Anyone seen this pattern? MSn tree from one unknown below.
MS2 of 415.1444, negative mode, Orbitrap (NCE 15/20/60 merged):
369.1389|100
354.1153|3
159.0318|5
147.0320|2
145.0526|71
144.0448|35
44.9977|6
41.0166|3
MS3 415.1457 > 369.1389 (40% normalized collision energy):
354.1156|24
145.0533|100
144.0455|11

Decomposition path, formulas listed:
C20H23N4O4S- -(CH2O2)-> C19H21N4O2S-
Q: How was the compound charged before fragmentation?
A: [M+HCOO]-
Q: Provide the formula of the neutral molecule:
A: C19H22N4O2S
Q: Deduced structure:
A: COc1ccc2[nH]cc(CC(=O)NC3CCN(c4nccs4)CC3)c2c1
